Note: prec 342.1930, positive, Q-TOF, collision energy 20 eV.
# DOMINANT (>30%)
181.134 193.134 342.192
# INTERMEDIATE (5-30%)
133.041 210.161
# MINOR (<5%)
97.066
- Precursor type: [M+H]+
- What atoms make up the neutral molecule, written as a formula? C18H23N5O2
- Predicted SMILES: CCn1nccc1C1OCCCC1CNC(=O)c1cc(C#N)[nH]c1C
